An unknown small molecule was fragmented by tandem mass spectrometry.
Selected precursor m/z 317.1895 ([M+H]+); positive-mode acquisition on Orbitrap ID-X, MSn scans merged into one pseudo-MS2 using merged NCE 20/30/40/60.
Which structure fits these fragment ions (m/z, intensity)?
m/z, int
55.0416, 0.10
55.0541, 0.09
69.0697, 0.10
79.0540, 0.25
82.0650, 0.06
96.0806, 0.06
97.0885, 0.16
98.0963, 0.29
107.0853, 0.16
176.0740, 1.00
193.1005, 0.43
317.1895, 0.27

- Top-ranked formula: C15H28N2O3S
- Structure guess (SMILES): CS(=O)(=O)N1CCC(CNC(=O)CCC2CCCC2)CC1
